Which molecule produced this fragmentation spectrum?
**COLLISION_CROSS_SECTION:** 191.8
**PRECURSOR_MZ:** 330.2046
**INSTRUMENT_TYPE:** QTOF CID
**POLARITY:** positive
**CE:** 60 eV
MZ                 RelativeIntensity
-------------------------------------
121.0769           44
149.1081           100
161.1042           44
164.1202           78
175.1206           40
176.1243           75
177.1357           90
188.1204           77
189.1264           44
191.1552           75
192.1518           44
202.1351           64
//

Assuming [M+H]+, what neutral mass results? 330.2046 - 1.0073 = 329.1973 Da.
The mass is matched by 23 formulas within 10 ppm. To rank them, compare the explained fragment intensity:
C16H23N7O +2.8 ppm, 85%
C13H24FN7O2 -0.7 ppm, 82%
C14H28N5O2P -2.2 ppm, 82%
Fragment-based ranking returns C16H23N7O; error = +2.8 ppm, RDBE = 9.
Identify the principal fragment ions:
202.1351 C12H16N3+, loss of C4H8N4O
192.1518 C11H18N3+, loss of C5H6N4O
191.1552 C12H19N2+, loss of C4H5N5O
188.1204 C11H14N3+, loss of C5H10N4O
164.1202 C9H14N3+, loss of C7H10N4O
149.1081 C9H13N2+, loss of C7H11N5O
121.0769 C7H9N2+, loss of C9H15N5O
Answer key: 1-{1-[2,6-bis(propan-2-yl)pyrimidin-4-yl]azetidin-3-yl}-1H-1,2,3-triazole-4-carboxamide (C16H23N7O); SMILES CC(C)c1cc(N2CC(n3cc(C(N)=O)nn3)C2)nc(C(C)C)n1
